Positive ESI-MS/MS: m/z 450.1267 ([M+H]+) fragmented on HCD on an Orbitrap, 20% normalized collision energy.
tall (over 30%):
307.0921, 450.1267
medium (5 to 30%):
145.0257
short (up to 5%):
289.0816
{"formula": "C21H18F3N3O5", "groups": "amide; lactam; benzene ring; pyridine; aryl fluoride", "smiles": "O=C(NCc1c(F)cc(F)cc1F)c1cn2c(c(O)c1=O)C(=O)N1C3CCC(C3)OC1C2", "name": "Bictegravir"}
